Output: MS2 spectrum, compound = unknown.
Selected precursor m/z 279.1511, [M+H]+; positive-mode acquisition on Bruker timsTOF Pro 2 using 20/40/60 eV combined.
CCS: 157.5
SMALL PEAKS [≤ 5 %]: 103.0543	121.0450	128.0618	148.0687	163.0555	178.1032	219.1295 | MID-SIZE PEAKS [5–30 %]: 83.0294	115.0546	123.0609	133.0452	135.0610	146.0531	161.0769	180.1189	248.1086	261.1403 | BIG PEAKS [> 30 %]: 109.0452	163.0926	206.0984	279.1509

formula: C15H19FN2O2
smiles: CNC(=O)CC(=O)N1CCC(Cc2ccc(F)cc2)C1
